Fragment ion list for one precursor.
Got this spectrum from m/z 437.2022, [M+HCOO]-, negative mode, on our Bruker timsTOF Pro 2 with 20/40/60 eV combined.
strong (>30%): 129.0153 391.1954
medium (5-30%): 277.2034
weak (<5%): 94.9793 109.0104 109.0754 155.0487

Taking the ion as [M+HCOO]-, the neutral mass is 437.2022 - 44.9982 = 392.2040 Da.
Tolerance 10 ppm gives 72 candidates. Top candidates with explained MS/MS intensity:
C12H25FN10O4 -1.1 ppm, 100%
C17H27F3N4O3 +1.2 ppm, 100%
C15H32N6O2S2 +3.0 ppm, 100%
C20H26F2N4O2 +4.1 ppm, 100%
Fragment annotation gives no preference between C20H26F2N4O2 and C12H25FN10O4; C20H26F2N4O2 is the formula (+4.1 ppm, RDBE 9).
Assign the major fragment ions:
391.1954 C20H25F2N4O2-, loss of formic acid from the adduct (CH2O2)
129.0153 C6H3F2O-, loss of C15H24N4O3
109.0754 C6H9N2-, loss of C15H18F2N2O4
Explained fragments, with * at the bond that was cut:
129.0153 *Oc1ccc(F)cc1F
109.0754 *c1cnn(C(C)C)c1
Our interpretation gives 4-(2,4-difluorophenoxy)-N-{1-[1-(propan-2-yl)-1H-pyrazol-4-yl]ethyl}piperidine-1-carboxamide (C20H26F2N4O2): CC(NC(=O)N1CCC(Oc2ccc(F)cc2F)CC1)c1cnn(C(C)C)c1
This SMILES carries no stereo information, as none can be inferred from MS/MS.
